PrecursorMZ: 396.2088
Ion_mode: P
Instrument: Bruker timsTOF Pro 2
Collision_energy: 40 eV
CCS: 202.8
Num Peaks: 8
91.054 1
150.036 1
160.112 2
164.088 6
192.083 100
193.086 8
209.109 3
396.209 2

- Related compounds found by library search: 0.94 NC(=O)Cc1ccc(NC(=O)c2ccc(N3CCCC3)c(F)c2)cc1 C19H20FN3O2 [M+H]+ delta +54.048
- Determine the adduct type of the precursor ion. [M+H]+
- Formulas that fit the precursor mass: C17H34ClN3O3S (+1.5 ppm), C23H26FN3O2 (+1.6 ppm), C19H32ClF2NO3 (-6.0 ppm), C12H26FN9O5 (-6.5 ppm), C13H30FN9S2 (-8.7 ppm); 64 CHNOPSFCl formulas within 10 ppm
- Based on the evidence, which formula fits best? C23H26FN3O2
- Structure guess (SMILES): c1(F)cc(C(=O)NC2CCCN(Cc3ccccc3)C2=O)ccc1N1CCCC1
